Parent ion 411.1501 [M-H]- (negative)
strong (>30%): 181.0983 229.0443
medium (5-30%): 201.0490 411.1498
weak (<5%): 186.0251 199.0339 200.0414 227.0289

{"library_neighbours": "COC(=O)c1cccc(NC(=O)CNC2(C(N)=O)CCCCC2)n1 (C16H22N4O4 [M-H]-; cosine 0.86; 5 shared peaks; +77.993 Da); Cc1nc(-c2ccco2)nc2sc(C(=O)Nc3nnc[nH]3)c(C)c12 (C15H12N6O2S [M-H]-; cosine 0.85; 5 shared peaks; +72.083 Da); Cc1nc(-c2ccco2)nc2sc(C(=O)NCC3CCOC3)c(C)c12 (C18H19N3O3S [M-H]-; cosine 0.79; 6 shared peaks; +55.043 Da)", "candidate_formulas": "C21H24N4O3S (+1.1 ppm), C13H28F3N2O7P (-3.0 ppm), C14H21FN10O2S (+4.9 ppm), C23H22F2N2O3 (-6.0 ppm), C20H29ClF4S (-9.9 ppm); 154 CHNOPSFCl formulas within 10 ppm", "formula": "C21H24N4O3S", "fragments": "229.0443 C12H9N2OS-; 201.0490 C11H9N2S-; 181.0983 C9H13N2O2-", "rdbe": "12", "smiles": "CNC(=O)C1(NC(=O)c2sc3nc(-c4ccco4)nc(C)c3c2C)CCCCC1", "name": "2-(furan-2-yl)-4,5-dimethyl-N-[1-(methylcarbamoyl)cyclohexyl]thieno[2,3-d]pyrimidine-6-carboxamide", "instrument": "Bruker timsTOF Pro 2", "collision_energy": "20/40/60 eV combined", "ccs": "206.9"}
